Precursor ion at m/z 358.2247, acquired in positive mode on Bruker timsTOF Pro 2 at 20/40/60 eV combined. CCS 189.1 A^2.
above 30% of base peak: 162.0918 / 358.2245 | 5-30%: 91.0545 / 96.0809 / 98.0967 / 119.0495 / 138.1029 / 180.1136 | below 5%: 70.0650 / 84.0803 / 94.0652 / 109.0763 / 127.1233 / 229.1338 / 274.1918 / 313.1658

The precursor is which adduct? [M+H]+. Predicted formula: C19H27N5O2. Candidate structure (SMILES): Cc1nc(CN2CCCC(NC(=O)c3ccccc3CN(C)C)C2)no1.
